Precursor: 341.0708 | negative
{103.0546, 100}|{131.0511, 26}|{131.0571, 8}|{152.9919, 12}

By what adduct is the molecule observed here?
[M-H]-
Based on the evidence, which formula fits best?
C18H15ClN2O3
Determine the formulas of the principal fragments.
131.0511 C9H7O-; 103.0546 C8H7-
Total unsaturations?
12
Annotation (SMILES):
CNC(=O)c1cc(NC(=O)c2oc3ccccc3c2C)ccc1Cl
Proper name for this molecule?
N-[4-chloro-3-(methylcarbamoyl)phenyl]-3-methyl-1-benzofuran-2-carboxamide
Instrument:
Bruker timsTOF Pro 2
Energy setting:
60 eV
CCS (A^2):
186.1
